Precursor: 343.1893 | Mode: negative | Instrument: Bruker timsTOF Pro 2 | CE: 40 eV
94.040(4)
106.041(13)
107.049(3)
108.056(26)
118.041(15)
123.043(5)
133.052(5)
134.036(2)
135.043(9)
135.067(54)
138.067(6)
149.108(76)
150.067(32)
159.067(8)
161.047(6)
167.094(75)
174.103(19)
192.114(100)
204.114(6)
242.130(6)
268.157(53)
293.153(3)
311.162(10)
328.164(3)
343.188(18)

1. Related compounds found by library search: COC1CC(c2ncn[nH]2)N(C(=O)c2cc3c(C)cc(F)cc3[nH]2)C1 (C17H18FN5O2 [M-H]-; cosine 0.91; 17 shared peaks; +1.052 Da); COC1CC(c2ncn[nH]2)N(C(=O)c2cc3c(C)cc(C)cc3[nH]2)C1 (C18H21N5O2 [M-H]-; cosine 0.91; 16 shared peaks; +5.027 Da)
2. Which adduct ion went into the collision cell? [M-H]-
3. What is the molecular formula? C17H24N6O2
4. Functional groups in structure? amide; methoxy; pyrrolidine; pyrazole
5. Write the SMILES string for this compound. COC1CC(c2ncn[nH]2)N(C(=O)c2cc(C3CCCCC3)n[nH]2)C1
